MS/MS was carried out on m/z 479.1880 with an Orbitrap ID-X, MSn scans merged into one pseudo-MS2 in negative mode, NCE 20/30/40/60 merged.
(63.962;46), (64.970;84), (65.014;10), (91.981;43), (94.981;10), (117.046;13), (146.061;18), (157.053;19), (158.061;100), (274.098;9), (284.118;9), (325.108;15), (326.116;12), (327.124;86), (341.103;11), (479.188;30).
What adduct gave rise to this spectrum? [M-H]-. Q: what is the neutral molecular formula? C24H28N6O3S. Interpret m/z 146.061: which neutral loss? C15H19N5O2S. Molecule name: Sulfatinib. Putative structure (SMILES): Cc1cc2cc(Oc3ccnc(Nc4cccc(CS(=O)(=O)NCCN(C)C)c4)n3)ccc2[nH]1.
